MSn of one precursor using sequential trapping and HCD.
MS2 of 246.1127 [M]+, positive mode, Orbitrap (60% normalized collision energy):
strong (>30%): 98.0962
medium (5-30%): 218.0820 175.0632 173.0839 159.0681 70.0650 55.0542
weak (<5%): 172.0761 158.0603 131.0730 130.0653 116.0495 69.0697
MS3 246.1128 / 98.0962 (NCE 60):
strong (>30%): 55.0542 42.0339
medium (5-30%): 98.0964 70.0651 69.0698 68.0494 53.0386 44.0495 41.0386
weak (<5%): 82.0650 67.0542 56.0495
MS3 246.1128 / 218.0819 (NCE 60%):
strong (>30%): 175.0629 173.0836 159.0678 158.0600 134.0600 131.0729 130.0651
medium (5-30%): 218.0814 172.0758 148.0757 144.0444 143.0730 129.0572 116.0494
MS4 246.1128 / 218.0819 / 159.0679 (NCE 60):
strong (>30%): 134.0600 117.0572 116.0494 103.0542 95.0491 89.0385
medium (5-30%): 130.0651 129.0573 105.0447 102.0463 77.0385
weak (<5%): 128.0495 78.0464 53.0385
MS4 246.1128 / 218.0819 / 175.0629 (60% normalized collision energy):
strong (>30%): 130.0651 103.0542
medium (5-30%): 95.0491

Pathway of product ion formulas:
C14H16NO3+, minus C2H4 gives C12H12NO3+, minus C2H3O2 gives C10H9NO+
C14H16NO3+, minus C2H4 gives C12H12NO3+, minus C2H3O gives C10H9NO2+
FORMULA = C14H16NO3+
CLASS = Carboxylic acids and derivatives / Amino acids, peptides, and analogues
SMILES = c1c(OC)ccc2c1ccc[n+]2CC(=O)OCC
NAME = 1-(2-ethoxy-2-oxoethyl)-6-methoxyquinolinium
